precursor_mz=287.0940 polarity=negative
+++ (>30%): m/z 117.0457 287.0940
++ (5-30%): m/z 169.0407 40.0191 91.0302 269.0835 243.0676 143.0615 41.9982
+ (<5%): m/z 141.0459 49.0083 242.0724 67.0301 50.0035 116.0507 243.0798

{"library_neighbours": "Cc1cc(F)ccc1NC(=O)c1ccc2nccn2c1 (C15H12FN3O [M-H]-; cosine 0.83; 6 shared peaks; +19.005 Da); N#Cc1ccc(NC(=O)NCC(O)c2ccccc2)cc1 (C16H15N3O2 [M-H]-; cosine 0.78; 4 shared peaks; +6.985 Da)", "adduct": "[M-H]-", "formula": "C17H12N4O", "fragments": "269.0835 C17H9N4-, 169.0407 C10H5N2O-, 143.0615 C9H7N2-, 117.0457 C7H5N2-, 41.9982 CNO-", "neutral_losses": "H2O (water) to 269.0835", "groups": "amide, benzene ring, pyridine, imidazole", "name": "N-(quinolin-3-yl)imidazo[1,2-a]pyridine-6-carboxamide", "smiles": "O=C(Nc1cnc2ccccc2c1)c1ccc2nccn2c1", "instrument": "Orbitrap ID-X, MSn scans merged into one pseudo-MS2", "collision_energy": "merged NCE 20/40/45/60"}
